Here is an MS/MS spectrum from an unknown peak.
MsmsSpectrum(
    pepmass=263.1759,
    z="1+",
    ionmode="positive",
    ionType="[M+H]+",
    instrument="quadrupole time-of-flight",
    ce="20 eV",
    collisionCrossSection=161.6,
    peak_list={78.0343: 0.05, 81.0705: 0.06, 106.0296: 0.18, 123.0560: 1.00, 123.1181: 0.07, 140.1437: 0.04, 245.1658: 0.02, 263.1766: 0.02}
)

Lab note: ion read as [M+H]+, so M = 263.1759 - 1.0073 = 262.1686 Da.
Filtering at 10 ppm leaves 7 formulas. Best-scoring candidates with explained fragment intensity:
C15H22N2O2 +1.9 ppm, 100%
C12H23FN2O3 -2.5 ppm, 14%
C13H27O3P -4.4 ppm, 11%
C10H23ClN6 +5.2 ppm, 95%
Checked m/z 245.1658 again - fits C15H21N2O+ under C15H22N2O2, nothing fits under C10H23ClN6.
The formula C15H22N2O2 best accounts for the observed fragments, at +1.9 ppm and RDBE 6.
Can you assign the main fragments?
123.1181 C9H15+, loss of C6H8N2O2
123.0560 C6H7N2O+, loss of C9H16O
106.0296 C6H4NO+, loss of C9H19NO
81.0705 C6H9+, loss of C9H14N2O2
78.0343 C5H4N+, loss of C10H19NO2
Substructure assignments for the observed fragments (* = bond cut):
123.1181 *CC(*)(C)C1CCCCC1
123.0560 *NC(=O)c1ccccn1
106.0296 *C(=O)c1ccccn1
81.0705 *C1CCCCC1
So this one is N-(2-cyclohexyl-1-hydroxypropan-2-yl)pyridine-2-carboxamide, C15H22N2O2, with SMILES CC(CO)(NC(=O)c1ccccn1)C1CCCCC1.
